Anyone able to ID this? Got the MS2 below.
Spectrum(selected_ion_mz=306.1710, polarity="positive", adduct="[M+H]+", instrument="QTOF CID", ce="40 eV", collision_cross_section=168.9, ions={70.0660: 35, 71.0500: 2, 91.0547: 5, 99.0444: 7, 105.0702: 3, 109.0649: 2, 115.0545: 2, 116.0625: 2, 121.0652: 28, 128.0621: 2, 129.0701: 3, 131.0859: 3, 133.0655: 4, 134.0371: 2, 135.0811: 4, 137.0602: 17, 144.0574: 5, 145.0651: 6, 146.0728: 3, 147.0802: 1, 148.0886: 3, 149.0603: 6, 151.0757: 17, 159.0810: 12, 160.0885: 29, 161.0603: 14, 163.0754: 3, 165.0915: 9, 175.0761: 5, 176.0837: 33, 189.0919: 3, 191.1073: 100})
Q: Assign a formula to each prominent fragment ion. 191.1073 C12H15O2+; 176.0837 C11H12O2+; 161.0603 C10H9O2+; 160.0885 C11H12O+; 151.0757 C9H11O2+; 137.0602 C8H9O2+; 121.0652 C8H9O+; 70.0660 C4H8N+
Formula: C17H23NO4
RDBE: 7
Propose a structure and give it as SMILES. COc1ccc(C2CCCN2C(=O)C2CCOC2)c(OC)c1
